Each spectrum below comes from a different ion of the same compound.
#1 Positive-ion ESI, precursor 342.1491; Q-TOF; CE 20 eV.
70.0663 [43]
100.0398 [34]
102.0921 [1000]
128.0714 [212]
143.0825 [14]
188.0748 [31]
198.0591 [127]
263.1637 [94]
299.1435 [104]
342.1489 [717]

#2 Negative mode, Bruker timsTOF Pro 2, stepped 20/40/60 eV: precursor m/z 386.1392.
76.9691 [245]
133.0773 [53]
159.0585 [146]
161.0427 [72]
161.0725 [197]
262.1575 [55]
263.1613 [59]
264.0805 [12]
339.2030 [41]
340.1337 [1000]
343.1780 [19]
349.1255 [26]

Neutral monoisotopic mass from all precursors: 341.1418 from 342.1491 as [M+H]+; 341.1410 from 386.1392 as [M+HCOO]-.
FORMULA: C15H23N3O4S
FRAGMENTS: from the [M+HCOO]- precursor, 340.1337 C15H22N3O4S-, 262.1575 C14H20N3O2-, 161.0725 C9H9N2O-, 133.0773 C8H9N2-, 76.9691 CHO2S-
SMILES: COC1CCN(C(=O)NCc2cccc(N(C)S(C)(=O)=O)c2)C1
